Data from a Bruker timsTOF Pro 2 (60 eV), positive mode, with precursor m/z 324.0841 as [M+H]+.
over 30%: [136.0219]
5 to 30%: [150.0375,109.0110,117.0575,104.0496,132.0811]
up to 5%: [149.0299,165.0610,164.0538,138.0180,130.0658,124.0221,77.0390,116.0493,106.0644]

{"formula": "C14H17N3O2S2", "smiles": "Cc1nc(S(=O)(=O)N2CC(C)Sc3ccccc32)cn1C"}
